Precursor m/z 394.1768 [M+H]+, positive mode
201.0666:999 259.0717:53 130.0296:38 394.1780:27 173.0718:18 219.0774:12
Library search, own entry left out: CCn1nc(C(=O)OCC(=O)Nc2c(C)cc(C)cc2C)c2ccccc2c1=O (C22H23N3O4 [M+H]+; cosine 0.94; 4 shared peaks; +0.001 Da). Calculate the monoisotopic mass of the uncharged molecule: 393.1689. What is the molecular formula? C22H23N3O4. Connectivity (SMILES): O(CC(=O)Nc1c(C)cccc1CC)C(=O)c1nn(CC)c(=O)c2ccccc12. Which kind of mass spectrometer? Bruker timsTOF Pro 2. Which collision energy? 20 eV. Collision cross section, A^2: 190.5.
